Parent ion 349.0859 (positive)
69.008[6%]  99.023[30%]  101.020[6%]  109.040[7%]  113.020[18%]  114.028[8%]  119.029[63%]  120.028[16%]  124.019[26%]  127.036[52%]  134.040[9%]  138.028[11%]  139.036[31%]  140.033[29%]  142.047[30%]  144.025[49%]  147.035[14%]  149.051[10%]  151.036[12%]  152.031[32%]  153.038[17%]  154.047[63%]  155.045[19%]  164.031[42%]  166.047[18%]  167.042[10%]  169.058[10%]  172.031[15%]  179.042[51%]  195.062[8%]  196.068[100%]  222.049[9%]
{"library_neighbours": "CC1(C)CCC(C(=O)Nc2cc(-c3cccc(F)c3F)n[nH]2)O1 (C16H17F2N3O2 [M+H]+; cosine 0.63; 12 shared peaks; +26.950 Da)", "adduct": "[M+H]+", "neutral_mass": "348.0782", "formula": "C14H10F2N6O3", "fragments": "222.049 C10H6F2N3O+, 196.068 C9H8F2N3+, 179.042 C9H5F2N2+, 172.031 C9H3FN3+, 164.031 C9H4F2N+, 144.025 C9H3FN+, 114.028 C3H4N3O2+", "smiles": "Cc1[nH]nc(C(=O)Nc2cc(-c3cccc(F)c3F)n[nH]2)c1[N+](=O)[O-]", "instrument": "Bruker timsTOF Pro 2", "collision_energy": "60 eV", "ccs": "177.6"}
